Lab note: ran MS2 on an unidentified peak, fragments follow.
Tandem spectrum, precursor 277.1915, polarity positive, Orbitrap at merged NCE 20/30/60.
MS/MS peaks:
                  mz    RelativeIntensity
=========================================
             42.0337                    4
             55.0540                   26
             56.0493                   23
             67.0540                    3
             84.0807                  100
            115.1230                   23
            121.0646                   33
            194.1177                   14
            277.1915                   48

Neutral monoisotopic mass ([M+H]+): 277.1915 - 1.0073 = 276.1842 Da
5 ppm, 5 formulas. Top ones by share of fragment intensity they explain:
C9H24N8S -0.9 ppm, 79%
C16H24N2O2 +1.6 ppm, 100%
C13H25FN2O3 -2.5 ppm, 79%
C14H29O3P -4.4 ppm, 13%
C11H25ClN6 +4.7 ppm, 79%
The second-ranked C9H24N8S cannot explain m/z 121.0646, whereas C16H24N2O2 assigns it as C8H9O+.
Most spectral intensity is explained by C16H24N2O2; it sits at +1.6 ppm with RDBE 6.
Peak-by-peak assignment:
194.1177 C11H16NO2+, loss of C5H9N
121.0646 C8H9O+, loss of C8H16N2O; methoxybenzyl
115.1230 C6H15N2+, loss of C10H10O2
84.0807 C5H10N+, loss of C11H15NO2; tetrahydropyridinium (piperidine type)
56.0493 C3H6N+, loss of C13H19NO2
55.0540 C4H7+, loss of C12H18N2O2
42.0337 C2H4N+, loss of C14H21NO2
Final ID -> COc1ccc(CCC(=O)N(C)C2CCNCC2)cc1 | C16H24N2O2
Be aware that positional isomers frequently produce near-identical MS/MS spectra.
